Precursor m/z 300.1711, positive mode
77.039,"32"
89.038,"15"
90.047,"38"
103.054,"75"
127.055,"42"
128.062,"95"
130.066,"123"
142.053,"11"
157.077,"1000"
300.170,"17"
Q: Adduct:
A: [M+H]+
Q: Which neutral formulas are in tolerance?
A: C9H23ClFN7O (+0.5 ppm), C17H21N3O2 (+1.5 ppm), C13H27ClFNO3 (-8.4 ppm); 23 CHNOPSFCl formulas within 10 ppm
Q: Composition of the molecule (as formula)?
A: C17H21N3O2
Q: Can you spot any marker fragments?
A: 77.039 = phenyl
Q: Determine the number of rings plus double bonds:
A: 9
Q: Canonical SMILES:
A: c1(-n2cccn2)ccc(CN2CCCCC2C(=O)OC)cc1
Q: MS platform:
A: Bruker timsTOF Pro 2
Q: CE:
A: 20/40/60 eV combined
Q: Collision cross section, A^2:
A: 172.6
